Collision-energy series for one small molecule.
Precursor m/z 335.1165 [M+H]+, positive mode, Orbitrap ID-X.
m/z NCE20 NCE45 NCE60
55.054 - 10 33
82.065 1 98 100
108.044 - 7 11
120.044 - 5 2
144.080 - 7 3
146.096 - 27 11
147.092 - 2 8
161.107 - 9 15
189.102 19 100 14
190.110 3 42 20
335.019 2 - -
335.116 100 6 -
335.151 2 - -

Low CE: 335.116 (C15H19N4O3S+) most intense. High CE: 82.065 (C5H8N+) most intense.
1. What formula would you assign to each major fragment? 190.110 C11H14N2O+; 189.102 C11H13N2O+; 161.107 C10H13N2+; 146.096 C10H12N+; 82.065 C5H8N+; 55.054 C4H7+
2. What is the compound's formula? C15H18N4O3S
3. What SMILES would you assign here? Cn1cc(S(=O)(=O)Nc2ccc(N3CCCCC3=O)cc2)cn1
